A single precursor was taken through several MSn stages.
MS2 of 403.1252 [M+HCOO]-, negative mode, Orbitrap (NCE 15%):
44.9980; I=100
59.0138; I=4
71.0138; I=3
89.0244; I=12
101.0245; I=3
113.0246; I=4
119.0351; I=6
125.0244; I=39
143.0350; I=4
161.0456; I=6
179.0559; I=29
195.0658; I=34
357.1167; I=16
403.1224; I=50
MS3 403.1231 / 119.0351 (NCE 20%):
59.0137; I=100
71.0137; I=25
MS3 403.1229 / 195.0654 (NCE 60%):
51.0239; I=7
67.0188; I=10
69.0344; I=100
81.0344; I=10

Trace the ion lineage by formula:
C17H23O11-, minus C13H16O7 gives C4H7O4-
C17H23O11-, minus C7H12O7 gives C10H11O4-
formula	C16H22O9
name	Sweroside
smiles	C=CC1C(OC2OC(CO)C(O)C(O)C2O)OC=C2C(=O)OCCC21
